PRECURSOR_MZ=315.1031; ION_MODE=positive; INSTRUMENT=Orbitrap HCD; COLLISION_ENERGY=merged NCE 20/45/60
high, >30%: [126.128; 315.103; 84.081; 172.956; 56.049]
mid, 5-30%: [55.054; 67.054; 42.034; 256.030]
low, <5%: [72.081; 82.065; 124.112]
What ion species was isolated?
[M+H]+
Calculate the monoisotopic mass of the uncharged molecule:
314.0953
What's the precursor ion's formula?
C15H21Cl2N2O+
Annotate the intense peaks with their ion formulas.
256.030 C12H12Cl2NO+; 172.956 C7H3Cl2O+; 126.128 C8H16N+; 84.081 C5H10N+; 67.054 C5H7+; 56.049 C3H6N+; 55.054 C4H7+; 42.034 C2H4N+
The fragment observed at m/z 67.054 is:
C5H7+
Which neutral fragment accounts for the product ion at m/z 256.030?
C3H9N
Characteristic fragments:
84.081 = tetrahydropyridinium (piperidine type)
Based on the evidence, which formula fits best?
C15H20Cl2N2O
Calc. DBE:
6
What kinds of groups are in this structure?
amide, tertiary amine, benzene ring, piperidine, aryl chloride
Annotated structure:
CC(C)N1CCC(NC(=O)c2c(Cl)cccc2Cl)CC1
